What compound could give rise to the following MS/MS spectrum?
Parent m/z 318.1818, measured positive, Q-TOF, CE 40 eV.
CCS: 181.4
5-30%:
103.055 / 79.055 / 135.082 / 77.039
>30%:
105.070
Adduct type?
[M+H]+
How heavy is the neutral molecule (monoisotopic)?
317.1739
Determine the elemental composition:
C17H23N3O3
DBE:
8
Can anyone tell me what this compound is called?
(3R,4R)-1-{[3-(methoxymethyl)phenyl]methyl}-4-[(1-methyl-1H-pyrazol-4-yl)oxy]pyrrolidin-3-ol
Tentative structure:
COCc1cccc(CN2CC(O)C(Oc3cnn(C)c3)C2)c1
